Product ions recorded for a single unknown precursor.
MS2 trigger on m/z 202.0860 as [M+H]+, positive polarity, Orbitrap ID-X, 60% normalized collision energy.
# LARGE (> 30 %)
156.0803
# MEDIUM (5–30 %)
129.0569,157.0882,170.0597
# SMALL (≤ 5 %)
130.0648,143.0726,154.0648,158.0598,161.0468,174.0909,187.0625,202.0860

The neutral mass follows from [M+H]+ as 202.0860 - 1.0073 = 201.0787 Da.
Tolerance 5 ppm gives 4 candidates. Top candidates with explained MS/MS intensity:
C12H11NO2 -1.3 ppm, 100%
C4H13ClFN5O -2.7 ppm, 11%
C5H11N7S -4.7 ppm, 2%
Evidence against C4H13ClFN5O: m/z 156.0803 is matched only by C11H10N+ from C12H11NO2.
Result: C12H11NO2 explains the most MS/MS signal at -1.3 ppm, RDBE 8.
My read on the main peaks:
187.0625 C11H9NO2+, loss of a methyl radical (CH3)
170.0597 C11H8NO+, loss of CH4O
157.0882 C11H11N+, loss of CHO2
156.0803 C11H10N+, loss of formic acid (or H2O + CO) (CH2O2)
143.0726 C10H9N+, loss of C2H3O2
129.0569 C9H7N+, loss of C3H5O2
Structural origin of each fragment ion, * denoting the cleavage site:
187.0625 *C(C(=O)O)c1cnc2ccccc2c1
170.0597 *C(=O)C(*)c1cnc2ccccc2c1
157.0882 *C(C)c1cnc2ccccc2c1
156.0803 *C(C)c1cnc2ccccc2c1
Pretty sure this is 2-(quinolin-3-yl)propanoic acid, C12H11NO2, SMILES CC(C(=O)O)c1cnc2ccccc2c1.
